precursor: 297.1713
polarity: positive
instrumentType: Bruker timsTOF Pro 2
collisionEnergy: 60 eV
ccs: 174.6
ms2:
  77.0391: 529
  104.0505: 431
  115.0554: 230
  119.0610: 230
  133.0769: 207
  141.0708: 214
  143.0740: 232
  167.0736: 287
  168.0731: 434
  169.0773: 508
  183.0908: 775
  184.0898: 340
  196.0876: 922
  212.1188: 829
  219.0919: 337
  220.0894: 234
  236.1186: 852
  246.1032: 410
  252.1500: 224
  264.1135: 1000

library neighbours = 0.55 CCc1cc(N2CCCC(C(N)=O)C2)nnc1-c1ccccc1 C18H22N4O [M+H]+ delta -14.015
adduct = [M+H]+
formula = C17H20N4O
groups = amide; benzene ring; pyrrolidine
smiles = CCc1cc(N2CCC(C(N)=O)C2)nnc1-c1ccccc1
